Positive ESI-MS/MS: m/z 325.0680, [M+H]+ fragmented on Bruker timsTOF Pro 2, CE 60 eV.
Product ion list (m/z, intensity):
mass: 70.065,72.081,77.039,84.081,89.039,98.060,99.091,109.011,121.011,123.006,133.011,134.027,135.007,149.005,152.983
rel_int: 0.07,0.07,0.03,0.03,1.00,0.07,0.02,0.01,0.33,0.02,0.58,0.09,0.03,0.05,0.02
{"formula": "C14H16N2O3S2", "smiles": "c1c(S(=O)(=O)NCC(=O)N2CCCC2)sc2ccccc12"}
